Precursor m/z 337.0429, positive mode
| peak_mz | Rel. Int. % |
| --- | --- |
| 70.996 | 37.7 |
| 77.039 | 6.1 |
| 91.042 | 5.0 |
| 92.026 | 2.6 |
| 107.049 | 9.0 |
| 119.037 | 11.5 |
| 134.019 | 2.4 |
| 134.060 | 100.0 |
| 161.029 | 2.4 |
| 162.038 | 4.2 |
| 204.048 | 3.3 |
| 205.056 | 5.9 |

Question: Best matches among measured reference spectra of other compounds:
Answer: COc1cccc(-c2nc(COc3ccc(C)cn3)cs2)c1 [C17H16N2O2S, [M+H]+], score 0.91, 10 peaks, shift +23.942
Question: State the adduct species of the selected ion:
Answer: [M+H]+
Question: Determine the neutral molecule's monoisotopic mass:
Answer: 336.0351
Question: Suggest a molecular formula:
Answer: C13H12N4O3S2
Question: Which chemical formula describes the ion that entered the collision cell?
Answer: C13H13N4O3S2+
Question: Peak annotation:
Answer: 204.048 C11H10NOS+; 162.038 C9H8NS+; 107.049 C7H7O+; 77.039 C6H5+
Question: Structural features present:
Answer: sulfone, methoxy, benzene ring, thiazole
Question: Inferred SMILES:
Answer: COc1cccc(-c2nc(CS(=O)(=O)c3nnc[nH]3)cs2)c1
Question: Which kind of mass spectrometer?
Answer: Bruker timsTOF Pro 2
Question: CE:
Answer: 60 eV
Question: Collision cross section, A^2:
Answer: 174.3
